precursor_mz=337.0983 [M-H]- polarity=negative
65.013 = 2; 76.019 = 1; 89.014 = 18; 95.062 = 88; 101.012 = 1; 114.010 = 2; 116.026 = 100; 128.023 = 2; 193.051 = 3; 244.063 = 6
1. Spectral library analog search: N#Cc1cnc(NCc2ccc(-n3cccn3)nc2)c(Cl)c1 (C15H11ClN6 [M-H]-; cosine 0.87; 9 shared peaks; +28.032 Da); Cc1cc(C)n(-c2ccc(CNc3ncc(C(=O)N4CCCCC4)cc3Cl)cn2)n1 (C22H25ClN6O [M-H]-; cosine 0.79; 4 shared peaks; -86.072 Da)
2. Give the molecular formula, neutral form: C17H15ClN6
3. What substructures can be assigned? nitrile, pyridine, pyrazole, aryl chloride
4. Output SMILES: Cc1cc(C)n(-c2ccc(CNc3ncc(C#N)cc3Cl)cn2)n1
5. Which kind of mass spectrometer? Bruker timsTOF Pro 2
6. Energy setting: 60 eV
7. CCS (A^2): 187.5
